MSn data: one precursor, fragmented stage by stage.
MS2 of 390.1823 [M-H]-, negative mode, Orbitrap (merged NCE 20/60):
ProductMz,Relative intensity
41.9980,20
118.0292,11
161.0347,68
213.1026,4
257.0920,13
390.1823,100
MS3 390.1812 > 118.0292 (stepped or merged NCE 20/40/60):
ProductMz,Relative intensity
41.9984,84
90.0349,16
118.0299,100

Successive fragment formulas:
C23H24N3O3- -(C16H20N2O2)-> C7H4NO-
formula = C23H25N3O3
smiles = CCOC(=O)Cc1ccc(NC(=O)N2CCc3cn(C)c4cccc(c34)C2)cc1
name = ETHYL 2-(4-{[(1-METHYL-1,3,4,6-TETRAHYDRO-5H-AZEPINO[5,4,3-CD]INDOL-5-YL)CARBONYL]AMINO}PHENYL)ACETATE
